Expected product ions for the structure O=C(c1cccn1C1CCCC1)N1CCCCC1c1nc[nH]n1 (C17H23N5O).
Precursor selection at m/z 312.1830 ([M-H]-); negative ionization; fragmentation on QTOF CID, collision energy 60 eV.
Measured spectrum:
**30-100%** 81.0325 107.0485 118.0399 [C6H4N3-] 134.0730 [C7H8N3-] 151.0994 [C7H11N4-]
**5-30%** 91.0293 [C5H3N2-] 107.0618 [C6H7N2-] 109.0406 [C5H5N2O-] 119.0490 [C8H7O-] 120.0579 [C6H6N3-] 122.0730 [C6H8N3-]
**0-5%** 66.0347 [C4H4N-] 108.0560 [C5H6N3-] 177.0762 [C8H9N4O-]
Ion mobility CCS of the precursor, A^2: 184.9
